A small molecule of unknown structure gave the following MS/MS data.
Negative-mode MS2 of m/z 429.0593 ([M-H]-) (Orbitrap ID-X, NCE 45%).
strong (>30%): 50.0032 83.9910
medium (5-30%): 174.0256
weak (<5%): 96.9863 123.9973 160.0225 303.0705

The [M-H]- assignment implies a neutral mass of 429.0593 + 1.0073 = 430.0666 Da.
Filtering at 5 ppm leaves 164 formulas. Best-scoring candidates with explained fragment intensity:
C13H24ClN4O4PS2 +0.2 ppm, 100%
C17H19FN2O6S2 -0.7 ppm, 100%
C13H15F5N6OS2 -0.7 ppm, 100%
C21H14N6OS2 -1.1 ppm, 100%
C15H13F3N6O4S -1.2 ppm, 100%
Tied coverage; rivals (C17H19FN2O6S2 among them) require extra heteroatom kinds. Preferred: C21H14N6OS2, -1.1 ppm, RDBE 18.
Key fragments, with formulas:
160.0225 C9H6NS-, loss of C12H7N5OS
83.9910 C3H2NS-, loss of C18H11N5OS
Cleavage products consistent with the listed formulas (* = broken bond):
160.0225 *c1nc(-c2ccccc2)cs1
83.9910 *c1nccs1
The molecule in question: BTSA1 (C21H14N6OS2), SMILES O=c1c(N=Nc2nccs2)c(-c2ccccc2)[nH]n1-c1nc(-c2ccccc2)cs1.
